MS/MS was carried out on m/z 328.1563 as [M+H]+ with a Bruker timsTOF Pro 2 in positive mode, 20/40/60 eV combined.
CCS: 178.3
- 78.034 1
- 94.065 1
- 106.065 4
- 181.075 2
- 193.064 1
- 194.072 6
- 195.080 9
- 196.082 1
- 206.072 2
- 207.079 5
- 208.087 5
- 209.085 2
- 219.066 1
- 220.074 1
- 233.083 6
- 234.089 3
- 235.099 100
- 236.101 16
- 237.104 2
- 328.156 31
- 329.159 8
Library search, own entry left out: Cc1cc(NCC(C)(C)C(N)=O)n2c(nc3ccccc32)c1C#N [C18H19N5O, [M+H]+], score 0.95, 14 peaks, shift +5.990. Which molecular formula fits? C20H17N5. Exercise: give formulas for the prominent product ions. 235.099 C14H11N4+, 233.083 C14H9N4+, 195.080 C12H9N3+. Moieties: nitrile, benzene ring, pyridine, imidazole. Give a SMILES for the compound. Cc1cc(NCCc2ccccn2)n2c(nc3ccccc32)c1C#N.
